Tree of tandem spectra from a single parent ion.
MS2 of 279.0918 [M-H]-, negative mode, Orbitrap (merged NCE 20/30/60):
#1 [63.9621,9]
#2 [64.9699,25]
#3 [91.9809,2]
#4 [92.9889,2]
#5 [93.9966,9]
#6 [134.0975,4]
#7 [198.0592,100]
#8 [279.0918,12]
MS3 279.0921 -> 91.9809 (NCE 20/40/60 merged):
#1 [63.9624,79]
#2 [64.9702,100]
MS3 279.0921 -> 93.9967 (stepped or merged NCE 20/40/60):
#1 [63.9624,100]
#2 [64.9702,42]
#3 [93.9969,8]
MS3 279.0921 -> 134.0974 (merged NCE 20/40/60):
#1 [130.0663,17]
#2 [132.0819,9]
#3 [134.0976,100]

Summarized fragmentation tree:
C12H15N4O2S- -(C11H13N3)-> CH2NO2S-
C12H15N4O2S- -(C11H11N3)-> CH4NO2S-
Question: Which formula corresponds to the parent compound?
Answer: C12H16N4O2S
Question: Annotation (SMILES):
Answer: Cc1ccc(S(=O)(=O)N(C)Cc2ncn[nH]2)c(C)c1
